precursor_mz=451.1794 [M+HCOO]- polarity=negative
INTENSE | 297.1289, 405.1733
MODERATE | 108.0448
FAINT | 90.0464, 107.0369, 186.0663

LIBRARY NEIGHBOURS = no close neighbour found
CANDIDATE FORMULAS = C16H23FN10S (0.0 ppm), C10H22F4N10O3 (-0.1 ppm), C23H23FN4O2 (+1.7 ppm), C13H24F2N10OS (-2.8 ppm), C15H32F2N2O4S2 (+9.9 ppm); 127 CHNOPSFCl formulas within 10 ppm
FORMULA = C23H23FN4O2
FRAGMENTS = 405.1733 C23H22FN4O2-; 108.0448 C6H6NO-
NEUTRAL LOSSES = CH2O2 (formic acid from the adduct) to 405.1733
RDBE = 14
NAME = N-[1-(3-fluoropyridin-2-yl)pyrrolidin-3-yl]-3-{[(6-methylpyridin-3-yl)oxy]methyl}benzamide
SMILES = Cc1ccc(OCc2cccc(C(=O)NC3CCN(c4ncccc4F)C3)c2)cn1
INSTRUMENT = Bruker timsTOF Pro 2
COLLISION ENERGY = 20/40/60 eV combined
CCS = 225.1
